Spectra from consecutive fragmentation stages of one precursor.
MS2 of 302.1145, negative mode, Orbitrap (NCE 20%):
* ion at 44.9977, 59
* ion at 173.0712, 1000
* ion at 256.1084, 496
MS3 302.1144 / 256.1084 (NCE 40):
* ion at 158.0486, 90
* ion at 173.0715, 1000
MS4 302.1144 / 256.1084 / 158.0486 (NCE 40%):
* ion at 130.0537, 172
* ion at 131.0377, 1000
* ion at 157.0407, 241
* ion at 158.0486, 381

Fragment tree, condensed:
C15H16N3O4-, minus CH2O2 gives C14H14N3O2-, minus C5H8NO gives C9H6N2O-
{"adduct": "[M+HCOO]-", "formula": "C14H15N3O2", "smiles": "Cn1c(=O)ccc2ccc(NC(=O)NC3CC3)cc21"}
